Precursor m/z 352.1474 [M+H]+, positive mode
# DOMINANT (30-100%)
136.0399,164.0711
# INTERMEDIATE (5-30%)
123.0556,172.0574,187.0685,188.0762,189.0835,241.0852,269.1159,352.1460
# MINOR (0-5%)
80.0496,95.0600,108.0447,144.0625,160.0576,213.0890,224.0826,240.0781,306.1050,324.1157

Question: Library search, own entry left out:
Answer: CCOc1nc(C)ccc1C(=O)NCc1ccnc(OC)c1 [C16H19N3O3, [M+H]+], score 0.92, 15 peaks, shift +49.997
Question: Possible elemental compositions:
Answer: C12H22F5N3OS (-0.7 ppm), C17H19F2N3O3 (+1.9 ppm), C19H26ClNOS (-6.4 ppm), C12H25F4N3S2 (-7.1 ppm); 65 CHNOPSFCl formulas within 10 ppm
Question: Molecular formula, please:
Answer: C17H19F2N3O3
Question: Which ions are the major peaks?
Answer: 188.0762 C8H10F2N2O+, 164.0711 C9H10NO2+, 123.0556 C6H7N2O+
Question: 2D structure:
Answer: CCOc1nc(C)ccc1C(=O)NCc1ccnc(OCC(F)F)c1
Question: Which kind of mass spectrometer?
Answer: Bruker timsTOF Pro 2
Question: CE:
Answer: 40 eV
Question: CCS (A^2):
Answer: 187.0
